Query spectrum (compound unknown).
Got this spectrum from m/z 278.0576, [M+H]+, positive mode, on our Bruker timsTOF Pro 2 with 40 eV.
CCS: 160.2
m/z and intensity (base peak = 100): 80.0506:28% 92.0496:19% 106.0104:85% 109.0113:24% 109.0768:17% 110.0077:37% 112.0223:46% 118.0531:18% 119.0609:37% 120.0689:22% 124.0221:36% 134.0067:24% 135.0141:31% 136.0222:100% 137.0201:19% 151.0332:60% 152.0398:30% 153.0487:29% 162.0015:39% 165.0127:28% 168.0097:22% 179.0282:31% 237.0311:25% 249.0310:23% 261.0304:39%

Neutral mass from [M+H]+: 278.0576 - 1.0073 = 277.0503 Da.
My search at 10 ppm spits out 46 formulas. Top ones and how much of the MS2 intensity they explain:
C10H10F3N3OS +2.4 ppm, 100%
C9H9F2N3O5 -2.5 ppm, 88%
C8H7N9OS +3.2 ppm, 81%
C7H12ClN7OS -3.4 ppm, 86%
C13H9F2N3S +6.5 ppm, 79%
Consensus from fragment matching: C10H10F3N3OS (+2.4 ppm error, RDBE 6).
What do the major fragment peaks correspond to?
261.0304 C10H8F3N2OS+, loss of ammonia (H3N)
179.0282 C8H7N2OS+, loss of C2H4F3N
165.0127 C7H5N2OS+, loss of C3H6F3N
162.0015 C8H4NOS+, loss of C2H7F3N2
152.0398 C7H8N2S+, loss of C3H3F3NO
135.0141 C7H5NS+, loss of C3H6F3N2O
106.0104 C3H2F2NO+, loss of C7H9FN2S
Substructure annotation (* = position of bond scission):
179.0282 *C(=O)c1cc2c(C)nn(C)c2s1
152.0398 *c1cc2c(C)nn(C)c2s1
It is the C10H10F3N3OS compound drawn as Cc1nn(C)c2sc(C(=O)NCC(F)(F)F)cc12.
